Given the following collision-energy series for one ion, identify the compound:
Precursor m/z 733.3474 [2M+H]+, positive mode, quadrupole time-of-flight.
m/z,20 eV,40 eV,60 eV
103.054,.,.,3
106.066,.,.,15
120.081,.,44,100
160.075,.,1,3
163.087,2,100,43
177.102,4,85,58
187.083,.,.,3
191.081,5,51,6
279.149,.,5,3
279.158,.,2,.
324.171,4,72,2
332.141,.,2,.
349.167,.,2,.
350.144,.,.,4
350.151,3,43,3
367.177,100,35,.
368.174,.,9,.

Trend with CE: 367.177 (C20H23N4O3+) dominant early, 120.081 (C8H10N+) dominant late.
fragments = 367.177 C20H23N4O3+; 350.151 C20H20N3O3+; 324.171 C19H22N3O2+; 191.081 C10H11N2O2+; 177.102 C10H13N2O+; 163.087 C9H11N2O+; 120.081 C8H10N+; 106.066 C7H8N+
formula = C20H22N4O3
smiles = C1CN(c2ccccc2)C(=O)C1NC(=O)C(Cc1ccccc1)NC(N)=O
